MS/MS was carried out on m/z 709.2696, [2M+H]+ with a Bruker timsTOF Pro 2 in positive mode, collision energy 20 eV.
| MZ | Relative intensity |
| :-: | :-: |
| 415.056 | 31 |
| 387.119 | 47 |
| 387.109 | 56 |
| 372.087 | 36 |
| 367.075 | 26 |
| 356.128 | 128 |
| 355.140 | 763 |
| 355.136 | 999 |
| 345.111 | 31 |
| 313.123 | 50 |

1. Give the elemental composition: C16H17F3N4O2
2. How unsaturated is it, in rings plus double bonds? 9
